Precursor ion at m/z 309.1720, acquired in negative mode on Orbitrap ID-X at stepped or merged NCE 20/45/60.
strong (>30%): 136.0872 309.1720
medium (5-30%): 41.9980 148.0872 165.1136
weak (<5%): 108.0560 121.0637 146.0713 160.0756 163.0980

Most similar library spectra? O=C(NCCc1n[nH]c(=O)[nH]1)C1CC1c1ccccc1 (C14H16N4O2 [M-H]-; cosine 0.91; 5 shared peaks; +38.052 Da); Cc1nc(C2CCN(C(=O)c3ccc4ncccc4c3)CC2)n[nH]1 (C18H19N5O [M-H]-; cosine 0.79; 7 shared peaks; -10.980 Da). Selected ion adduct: [M-H]-. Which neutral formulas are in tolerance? C18H22N4O (-0.3 ppm), C18H30S2 (+1.2 ppm), C15H31FOS2 (-2.4 ppm), C15H23FN4O2 (-4.0 ppm), C17H26O5 (+4.0 ppm); 12 CHNOPSFCl formulas within 5 ppm. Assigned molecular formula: C18H22N4O. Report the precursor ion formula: C18H21N4O-. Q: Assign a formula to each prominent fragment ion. 165.1136 C8H13N4-; 136.0872 C7H10N3-; 41.9980 CNO-. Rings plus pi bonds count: 10. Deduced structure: c1(C2(C(=O)N3CCC(c4n[nH]c(C)n4)CC3)CC2)ccccc1.
